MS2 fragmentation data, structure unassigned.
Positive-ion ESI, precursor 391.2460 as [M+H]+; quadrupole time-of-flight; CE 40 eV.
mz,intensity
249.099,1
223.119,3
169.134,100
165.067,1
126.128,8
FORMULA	C19H30N6O3
SMILES	CCN1CCC(CNC(=O)N2CC(N3CC(c4nc(C)no4)CC3=O)C2)CC1
